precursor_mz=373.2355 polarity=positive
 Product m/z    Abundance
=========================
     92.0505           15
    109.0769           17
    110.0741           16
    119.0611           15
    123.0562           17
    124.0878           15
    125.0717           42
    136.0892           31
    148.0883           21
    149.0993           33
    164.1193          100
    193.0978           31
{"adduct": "[M+H]+", "formula": "C19H28N6O2", "fragments": "193.0978 C10H13N2O2+; 164.1193 C9H14N3+; 148.0883 C8H10N3+; 136.0892 C7H10N3+; 125.0717 C6H9N2O+", "smiles": "CCc1nc(C2CCN(C(=O)C3CCOC3c3nccn3CC)CC2)n[nH]1", "instrument": "Bruker timsTOF Pro 2", "collision_energy": "60 eV", "ccs": "194.3"}
